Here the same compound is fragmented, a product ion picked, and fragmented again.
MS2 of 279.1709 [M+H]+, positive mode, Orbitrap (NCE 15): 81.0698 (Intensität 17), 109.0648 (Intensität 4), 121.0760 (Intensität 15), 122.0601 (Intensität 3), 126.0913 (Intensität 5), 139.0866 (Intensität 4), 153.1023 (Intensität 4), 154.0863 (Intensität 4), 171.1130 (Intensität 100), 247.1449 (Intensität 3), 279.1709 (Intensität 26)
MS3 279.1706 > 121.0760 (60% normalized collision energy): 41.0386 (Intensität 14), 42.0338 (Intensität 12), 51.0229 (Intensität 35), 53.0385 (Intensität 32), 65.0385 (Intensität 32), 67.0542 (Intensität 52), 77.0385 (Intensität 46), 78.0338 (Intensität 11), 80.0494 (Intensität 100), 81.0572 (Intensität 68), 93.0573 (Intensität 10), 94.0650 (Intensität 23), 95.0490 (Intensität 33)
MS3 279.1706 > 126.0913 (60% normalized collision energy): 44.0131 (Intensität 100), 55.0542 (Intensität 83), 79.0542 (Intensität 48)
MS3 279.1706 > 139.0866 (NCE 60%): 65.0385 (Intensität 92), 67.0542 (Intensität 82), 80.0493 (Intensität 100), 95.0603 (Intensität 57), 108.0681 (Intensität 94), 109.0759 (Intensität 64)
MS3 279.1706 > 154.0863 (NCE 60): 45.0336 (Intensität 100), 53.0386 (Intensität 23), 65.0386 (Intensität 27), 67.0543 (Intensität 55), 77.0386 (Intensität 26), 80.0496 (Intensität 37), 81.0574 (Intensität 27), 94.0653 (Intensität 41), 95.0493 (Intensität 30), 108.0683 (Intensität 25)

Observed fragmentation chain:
C15H23N2O3+ -(C8H14O3)-> C7H9N2+
C15H23N2O3+ -(C8H12O2)-> C7H11N2O+
formula: C15H22N2O3
smiles: COCC1(c2noc(C3CC3C3CC3)n2)CCOCC1
